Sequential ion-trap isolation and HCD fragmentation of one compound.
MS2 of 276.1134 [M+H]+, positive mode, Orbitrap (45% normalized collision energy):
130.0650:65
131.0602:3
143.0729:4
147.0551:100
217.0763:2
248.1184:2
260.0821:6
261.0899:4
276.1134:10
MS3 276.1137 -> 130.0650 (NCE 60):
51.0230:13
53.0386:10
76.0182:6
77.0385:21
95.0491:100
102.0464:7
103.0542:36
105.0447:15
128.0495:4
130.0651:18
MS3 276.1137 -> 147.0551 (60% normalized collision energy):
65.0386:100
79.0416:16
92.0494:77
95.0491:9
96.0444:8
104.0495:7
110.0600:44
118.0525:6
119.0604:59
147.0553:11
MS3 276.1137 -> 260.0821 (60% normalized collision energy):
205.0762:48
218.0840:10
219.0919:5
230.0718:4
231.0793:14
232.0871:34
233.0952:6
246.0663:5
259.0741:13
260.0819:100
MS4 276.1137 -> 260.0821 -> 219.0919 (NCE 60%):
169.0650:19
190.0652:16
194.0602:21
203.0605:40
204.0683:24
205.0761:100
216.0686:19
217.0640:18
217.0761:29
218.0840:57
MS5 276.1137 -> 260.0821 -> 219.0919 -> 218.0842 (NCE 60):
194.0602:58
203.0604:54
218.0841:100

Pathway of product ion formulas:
C17H14N3O+ -(C8H6N2O)-> C9H8N+
C17H14N3O+ -(C9H7N)-> C8H7N2O+
C17H14N3O+ -(CH4)-> C16H10N3O+
FORMULA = C17H13N3O
SMILES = Cn1cc(C=C2C(=O)Nc3cccnc32)c2ccccc21
